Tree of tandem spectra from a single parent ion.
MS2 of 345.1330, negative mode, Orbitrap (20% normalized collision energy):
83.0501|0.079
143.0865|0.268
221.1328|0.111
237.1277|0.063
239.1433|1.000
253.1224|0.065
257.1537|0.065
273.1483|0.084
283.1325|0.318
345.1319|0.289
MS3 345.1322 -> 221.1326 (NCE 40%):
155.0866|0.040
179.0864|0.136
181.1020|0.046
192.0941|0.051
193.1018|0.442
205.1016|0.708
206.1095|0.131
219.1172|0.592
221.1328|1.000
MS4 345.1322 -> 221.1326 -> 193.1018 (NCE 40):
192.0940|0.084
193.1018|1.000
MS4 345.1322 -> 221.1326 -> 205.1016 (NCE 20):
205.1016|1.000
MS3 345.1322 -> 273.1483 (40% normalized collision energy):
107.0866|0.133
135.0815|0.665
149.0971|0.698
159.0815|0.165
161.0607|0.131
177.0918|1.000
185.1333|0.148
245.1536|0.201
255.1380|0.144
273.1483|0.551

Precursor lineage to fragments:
C19H21O6- -(C2H4O6)-> C17H17- -(C2H4)-> C15H13-
C19H21O6- -(C2H4O6)-> C17H17- -(CH4)-> C16H13-
C19H21O6- -(C2O3)-> C17H21O3-
Adduct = [M-H]-
Formula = C19H22O6
Class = Terpene lactones
Smiles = C=C1CC23CC1(O)CCC2C1=CC2OC(=O)C(C)(C2O)C1C3C(=O)O
Name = Gibberellic Acid 3-Isolactone
